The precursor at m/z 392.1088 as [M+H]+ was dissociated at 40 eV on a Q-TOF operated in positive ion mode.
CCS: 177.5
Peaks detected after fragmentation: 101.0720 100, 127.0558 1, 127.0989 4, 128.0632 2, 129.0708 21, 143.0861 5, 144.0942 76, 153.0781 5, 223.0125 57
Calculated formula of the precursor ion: C17H23BrN5O+. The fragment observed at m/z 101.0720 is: C4H9N2O+. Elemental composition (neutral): C17H22BrN5O. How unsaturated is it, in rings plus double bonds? 9. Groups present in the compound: urea, benzene ring, aryl bromide. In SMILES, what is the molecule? CC(Cn1cncn1)NC(=O)NC1CCCCc2cc(Br)ccc21.
